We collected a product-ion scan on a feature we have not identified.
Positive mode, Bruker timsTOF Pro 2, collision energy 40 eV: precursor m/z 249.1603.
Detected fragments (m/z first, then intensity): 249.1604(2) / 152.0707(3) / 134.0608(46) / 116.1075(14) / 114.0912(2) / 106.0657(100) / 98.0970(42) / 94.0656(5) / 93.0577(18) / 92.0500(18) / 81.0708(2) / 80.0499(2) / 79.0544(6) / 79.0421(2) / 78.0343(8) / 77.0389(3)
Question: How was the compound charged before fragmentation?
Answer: [M+H]+
Question: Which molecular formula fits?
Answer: C14H20N2O2
Question: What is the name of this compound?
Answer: 1-(2,6-dimethylmorpholin-4-yl)-3-(pyridin-3-yl)propan-1-one
Question: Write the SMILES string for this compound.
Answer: CC1CN(C(=O)CCc2cccnc2)CC(C)O1
